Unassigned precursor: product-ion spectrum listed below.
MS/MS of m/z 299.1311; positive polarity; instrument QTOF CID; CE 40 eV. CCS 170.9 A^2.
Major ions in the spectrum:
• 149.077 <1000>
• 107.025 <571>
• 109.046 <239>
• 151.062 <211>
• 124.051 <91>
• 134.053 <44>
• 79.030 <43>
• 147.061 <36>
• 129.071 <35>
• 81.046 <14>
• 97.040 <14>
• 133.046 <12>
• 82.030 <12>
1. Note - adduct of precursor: [M+H]+
2. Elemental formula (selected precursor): C16H16FN4O+
3. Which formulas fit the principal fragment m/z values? 151.062 C6H7N4O+; 149.077 C10H10F+; 109.046 C7H6F+
4. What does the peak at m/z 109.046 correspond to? C7H6F+
5. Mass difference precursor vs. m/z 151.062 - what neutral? C10H9F
6. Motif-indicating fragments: 109.046 = fluorobenzyl
7. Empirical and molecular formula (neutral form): C16H15FN4O
8. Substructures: benzene ring, pyrimidine, aryl fluoride
9. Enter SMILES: Cc1noc2ncnc(NC3CCCc4cc(F)ccc43)c12
10. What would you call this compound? N-(6-fluoro-1,2,3,4-tetrahydronaphthalen-1-yl)-3-methyl-[1,2]oxazolo[5,4-d]pyrimidin-4-amine
